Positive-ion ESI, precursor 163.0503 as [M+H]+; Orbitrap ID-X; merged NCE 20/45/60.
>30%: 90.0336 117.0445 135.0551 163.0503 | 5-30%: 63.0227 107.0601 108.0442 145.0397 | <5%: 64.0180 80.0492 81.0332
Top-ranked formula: C8H6N2O2. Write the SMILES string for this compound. O=C(O)c1cc2cccn2cn1.
